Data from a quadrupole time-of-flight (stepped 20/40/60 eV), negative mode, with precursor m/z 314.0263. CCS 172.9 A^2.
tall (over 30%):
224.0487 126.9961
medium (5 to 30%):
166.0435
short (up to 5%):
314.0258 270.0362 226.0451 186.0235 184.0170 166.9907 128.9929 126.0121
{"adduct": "[M-H]-", "formula": "C13H14ClNO4S", "smiles": "c1cc(OCC(=O)NC2(C(=O)O)CCSC2)ccc1Cl"}
